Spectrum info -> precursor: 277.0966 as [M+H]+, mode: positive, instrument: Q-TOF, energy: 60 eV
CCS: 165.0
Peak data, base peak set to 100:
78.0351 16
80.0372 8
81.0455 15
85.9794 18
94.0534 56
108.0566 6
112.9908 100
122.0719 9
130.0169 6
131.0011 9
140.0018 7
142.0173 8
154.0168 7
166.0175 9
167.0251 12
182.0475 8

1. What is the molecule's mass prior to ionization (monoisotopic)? 276.0890
2. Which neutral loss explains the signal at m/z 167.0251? C5H8N3
3. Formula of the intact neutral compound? C12H13ClN6
4. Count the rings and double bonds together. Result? 9
5. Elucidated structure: Clc1cnc(N2CCN(c3ccnnc3)CC2)nc1
